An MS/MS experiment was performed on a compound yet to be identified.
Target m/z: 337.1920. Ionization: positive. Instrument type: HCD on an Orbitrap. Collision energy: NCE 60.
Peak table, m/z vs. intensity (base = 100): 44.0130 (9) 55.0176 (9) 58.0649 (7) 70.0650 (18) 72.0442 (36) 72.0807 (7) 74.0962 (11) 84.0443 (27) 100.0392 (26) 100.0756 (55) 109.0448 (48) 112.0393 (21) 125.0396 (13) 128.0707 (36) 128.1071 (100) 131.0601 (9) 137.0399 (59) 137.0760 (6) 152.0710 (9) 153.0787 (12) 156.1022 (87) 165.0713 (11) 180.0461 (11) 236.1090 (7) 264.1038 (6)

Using [M+H]+, the arithmetic 337.1920 - 1.0073 gives 336.1847 Da for M.
Note: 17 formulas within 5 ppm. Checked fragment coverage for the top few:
C18H25FN2O3 -0.6 ppm, 100%
C12H26FN6O2P +2.5 ppm, 85%
C21H24N2O2 +2.8 ppm, 75%
C15H26F2N2O4 -4.0 ppm, 76%
C11H22F2N8O2 +4.0 ppm, 84%
m/z 264.1038 fits C14H15FNO3+ from C18H25FN2O3 but has no sub-formula in C12H26FN6O2P.
We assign C18H25FN2O3, which fits the MS/MS peaks best (-0.6 ppm; RDBE = 7).
Working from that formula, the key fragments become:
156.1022 C8H14NO2+, loss of C10H12FNO
137.0399 C8H6FO+, loss of C10H20N2O2
128.1071 C7H14NO+, loss of C11H12FNO2
128.0707 C6H10NO2+, loss of C12H16FNO
109.0448 C7H6F+, loss of C11H20N2O3; fluorobenzyl
100.0756 C5H10NO+, loss of C13H16FNO2
100.0392 C4H6NO2+, loss of C14H20FNO
84.0443 C4H6NO+, loss of C14H20FNO2
72.0442 C3H6NO+, loss of C15H20FNO2
Cleaved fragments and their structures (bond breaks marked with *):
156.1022 *C(=O)CCC(=O)N(CC)CC
128.1071 *CCC(=O)N(CC)CC
100.0756 *C(=O)N(CC)CC
Answer: C18H25FN2O3, CCN(CC)C(=O)CCC(=O)N1CCC(Oc2cccc(F)c2)C1
